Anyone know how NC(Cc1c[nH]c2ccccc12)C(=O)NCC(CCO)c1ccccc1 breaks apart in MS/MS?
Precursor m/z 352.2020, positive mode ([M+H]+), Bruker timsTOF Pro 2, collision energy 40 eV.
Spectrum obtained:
strong (>30%): 131.086 [C10H11+] 159.092 [C10H11N2+] 132.081 [C9H10N+] 144.081 [C10H10N+] 170.061 [C11H8NO+]
medium (5-30%): 130.065 [C9H8N+] 91.055 [C7H7+] 142.065 [C10H8N+] 129.070 [C10H9+] 115.054 [C9H7+] 117.058 [C8H7N+] 148.112 [C10H14N+] 166.123 [C10H16NO+] 117.070 [C9H9+]
weak (<5%): 146.061 [C9H8NO+] 146.096 [C10H12N+]
